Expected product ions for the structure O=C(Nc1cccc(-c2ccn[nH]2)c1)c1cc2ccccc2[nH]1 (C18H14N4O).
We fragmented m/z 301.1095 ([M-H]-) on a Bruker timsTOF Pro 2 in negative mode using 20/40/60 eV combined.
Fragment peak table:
n,Ion m/z,Abundance (%),ion
1,301.1099,100,C18H13N4O-
2,116.0508,74,C8H6N-
3,258.1039,46,
4,184.0521,31,C10H6N3O-
5,158.0725,8,C9H8N3-
6,141.0457,2,C9H5N2-
7,229.0913,2,
CCS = 176.7
